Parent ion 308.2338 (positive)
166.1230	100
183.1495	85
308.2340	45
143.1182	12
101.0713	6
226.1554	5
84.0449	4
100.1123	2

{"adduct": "[M+H]+", "formula": "C17H29N3O2", "smiles": "O=C(NC1CCCCC1)NC1CC(=O)N(C2CCCCC2)C1", "instrument": "Bruker timsTOF Pro 2", "collision_energy": "20 eV", "ccs": "181.4"}
